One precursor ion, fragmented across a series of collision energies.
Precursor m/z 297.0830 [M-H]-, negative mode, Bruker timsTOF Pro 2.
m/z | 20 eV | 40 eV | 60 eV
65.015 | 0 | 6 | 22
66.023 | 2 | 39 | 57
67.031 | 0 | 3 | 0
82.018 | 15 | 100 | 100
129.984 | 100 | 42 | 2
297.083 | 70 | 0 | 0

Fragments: 129.984 C3H2N2O2S-; 65.015 C3HN2-
Formula: C12H15FN4O2S
Smiles: CCCNc1cccc(F)c1NS(=O)(=O)c1c[nH]cn1
